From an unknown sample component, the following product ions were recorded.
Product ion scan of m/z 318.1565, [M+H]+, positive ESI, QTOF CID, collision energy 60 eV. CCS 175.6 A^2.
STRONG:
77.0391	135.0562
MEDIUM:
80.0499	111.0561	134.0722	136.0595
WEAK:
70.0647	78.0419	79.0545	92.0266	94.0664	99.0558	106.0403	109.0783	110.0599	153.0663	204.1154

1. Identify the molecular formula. C15H19N5O3
2. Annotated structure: C1OCC(NC(=O)c2cc(C3CC3)[nH]n2)C1Oc1cnn(C)c1
